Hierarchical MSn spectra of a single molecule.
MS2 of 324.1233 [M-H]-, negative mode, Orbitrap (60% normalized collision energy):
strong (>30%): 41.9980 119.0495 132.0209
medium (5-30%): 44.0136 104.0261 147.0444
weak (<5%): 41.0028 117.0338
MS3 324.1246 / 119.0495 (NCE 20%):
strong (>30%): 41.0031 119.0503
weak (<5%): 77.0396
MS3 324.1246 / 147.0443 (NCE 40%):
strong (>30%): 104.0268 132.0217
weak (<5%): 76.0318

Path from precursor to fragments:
C19H18NO4-, minus C11H11NO3 gives C8H7O-
C19H18NO4-, minus C10H11NO2 gives C9H7O2-
- Molecular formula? C19H19NO4
- Structure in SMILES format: COc1cccc2cc(C(=O)NCCC(O)c3ccccc3)oc12
